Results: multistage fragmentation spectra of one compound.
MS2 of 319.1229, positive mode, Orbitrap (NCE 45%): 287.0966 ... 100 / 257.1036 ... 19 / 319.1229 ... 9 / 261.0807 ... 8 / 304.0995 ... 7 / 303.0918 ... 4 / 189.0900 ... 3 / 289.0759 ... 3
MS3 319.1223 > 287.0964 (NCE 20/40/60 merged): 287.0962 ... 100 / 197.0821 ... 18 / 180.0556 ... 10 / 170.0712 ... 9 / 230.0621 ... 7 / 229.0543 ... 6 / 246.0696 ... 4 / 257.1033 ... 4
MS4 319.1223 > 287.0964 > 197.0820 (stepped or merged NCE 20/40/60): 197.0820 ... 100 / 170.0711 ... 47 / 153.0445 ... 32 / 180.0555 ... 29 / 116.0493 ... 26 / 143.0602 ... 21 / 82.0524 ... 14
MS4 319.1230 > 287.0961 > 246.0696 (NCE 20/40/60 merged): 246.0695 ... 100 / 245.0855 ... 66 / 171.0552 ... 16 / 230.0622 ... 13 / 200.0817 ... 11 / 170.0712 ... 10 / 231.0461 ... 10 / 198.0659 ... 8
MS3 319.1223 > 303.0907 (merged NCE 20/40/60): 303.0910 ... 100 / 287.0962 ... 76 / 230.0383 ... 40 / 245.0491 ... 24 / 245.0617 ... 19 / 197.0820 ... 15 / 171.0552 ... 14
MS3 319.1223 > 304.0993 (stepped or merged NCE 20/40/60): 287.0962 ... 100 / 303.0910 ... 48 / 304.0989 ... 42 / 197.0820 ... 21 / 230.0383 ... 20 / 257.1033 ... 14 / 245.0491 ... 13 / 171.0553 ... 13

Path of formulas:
C15H19N4O2S+ -(CH4O)-> C14H15N4OS+ -(C3H6OS)-> C11H9N4+
C15H19N4O2S+ -(CH4O)-> C14H15N4OS+ -(C2H3N)-> C12H12N3OS+
C15H19N4O2S+ -(CH4)-> C14H15N4O2S+
C15H19N4O2S+ -(CH3)-> C14H16N4O2S+
What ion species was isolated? [M+H]+. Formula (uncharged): C15H18N4O2S. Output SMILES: COc1ccc(NC(C)=O)cc1Nc1nc(SC)ncc1C. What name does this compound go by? N-(4-methoxy-3-{[5-methyl-2-(methylsulfanyl)pyrimidin-4-yl]amino}phenyl)acetamide.
